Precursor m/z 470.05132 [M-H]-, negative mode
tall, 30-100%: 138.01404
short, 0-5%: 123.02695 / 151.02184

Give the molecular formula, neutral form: C21H17F4NO3S2
Assign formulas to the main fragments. 138.01404 C7H6OS-; 123.02695 C7H7S-
Molecule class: Phenoxyacetic acid derivatives
Structural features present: carboxylic acid; thioether; benzene ring; thiazole; trifluoromethyl; aryl fluoride
What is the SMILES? Cc1cc(SCc2sc(-c3ccc(C(F)(F)F)c(F)c3)nc2C)ccc1OCC(=O)O
Instrument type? Orbitrap ID-X
Collision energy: 60% (normalized)
